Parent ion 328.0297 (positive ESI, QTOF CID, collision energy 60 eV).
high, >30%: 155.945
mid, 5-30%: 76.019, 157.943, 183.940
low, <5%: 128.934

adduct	[M+H]+
formula	C12H14BrN3O3
smiles	NC(=O)C1CC(OC)CN1C(=O)c1cncc(Br)c1
